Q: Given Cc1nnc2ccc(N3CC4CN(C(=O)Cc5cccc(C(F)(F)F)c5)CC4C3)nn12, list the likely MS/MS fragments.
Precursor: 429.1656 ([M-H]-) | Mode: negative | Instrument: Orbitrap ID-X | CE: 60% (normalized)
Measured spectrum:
{[107.037, 6]; [133.051, 49]; [148.062, 9]; [159.042, 63]; [185.021, 100]}
